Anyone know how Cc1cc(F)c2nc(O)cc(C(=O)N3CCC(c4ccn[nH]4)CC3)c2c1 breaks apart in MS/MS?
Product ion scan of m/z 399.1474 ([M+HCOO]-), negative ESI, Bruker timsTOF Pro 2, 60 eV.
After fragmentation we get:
107.062 (6), 148.057 (37), 148.089 (4), 155.037 (2), 156.046 (27), 164.052 (5), 176.053 (100)
